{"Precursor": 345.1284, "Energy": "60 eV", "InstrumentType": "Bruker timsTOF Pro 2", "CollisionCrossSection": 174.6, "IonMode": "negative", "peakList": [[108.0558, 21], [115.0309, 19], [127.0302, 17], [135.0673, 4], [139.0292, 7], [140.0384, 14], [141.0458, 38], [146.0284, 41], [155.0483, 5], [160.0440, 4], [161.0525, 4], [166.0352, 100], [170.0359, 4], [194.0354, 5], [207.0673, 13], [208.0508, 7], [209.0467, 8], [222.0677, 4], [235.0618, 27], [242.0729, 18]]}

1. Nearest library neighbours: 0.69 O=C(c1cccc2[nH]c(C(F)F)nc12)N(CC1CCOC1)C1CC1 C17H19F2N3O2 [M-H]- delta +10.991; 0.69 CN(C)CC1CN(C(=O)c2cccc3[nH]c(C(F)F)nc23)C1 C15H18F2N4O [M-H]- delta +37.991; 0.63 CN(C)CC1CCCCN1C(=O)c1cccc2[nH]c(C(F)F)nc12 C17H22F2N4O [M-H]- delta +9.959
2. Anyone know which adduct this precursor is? [M-H]-
3. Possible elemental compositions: C16H16F2N6O (+0.9 ppm), C11H16F6N6 (+4.7 ppm), C12H22ClF3N4O2 (-7.7 ppm), C15H23F5OS (-9.5 ppm), C23H22OS (-10.0 ppm); 79 CHNOPSFCl formulas within 10 ppm
4. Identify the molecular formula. C16H16F2N6O
5. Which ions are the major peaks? 166.0352 C8H4F2N2-, 127.0302 C8H3N2-, 108.0558 C5H6N3-
6. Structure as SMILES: Cn1cnnc1C1CCCN1C(=O)c1cccc2[nH]c(C(F)F)nc12
